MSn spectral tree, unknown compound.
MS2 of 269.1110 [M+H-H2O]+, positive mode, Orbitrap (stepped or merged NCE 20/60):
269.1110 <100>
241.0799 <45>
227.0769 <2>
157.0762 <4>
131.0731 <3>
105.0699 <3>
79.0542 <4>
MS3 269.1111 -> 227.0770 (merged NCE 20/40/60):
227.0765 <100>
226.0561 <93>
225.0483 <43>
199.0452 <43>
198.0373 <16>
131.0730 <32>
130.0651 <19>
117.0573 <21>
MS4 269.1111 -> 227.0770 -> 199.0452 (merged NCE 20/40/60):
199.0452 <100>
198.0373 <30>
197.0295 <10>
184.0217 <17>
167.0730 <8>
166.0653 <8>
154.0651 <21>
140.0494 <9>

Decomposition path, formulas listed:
C16H17N2S+ -(C2H4N)-> C14H13NS+ -(C2H4)-> C12H9NS+
Which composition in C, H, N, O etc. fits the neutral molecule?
C16H18N2OS
Assign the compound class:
Organooxygen compounds / Carbonyl compounds
Propose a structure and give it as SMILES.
Cc1ccc(C(=O)Cn2c3c(sc2=N)CCCC3)cc1
Identify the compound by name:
pifithrin
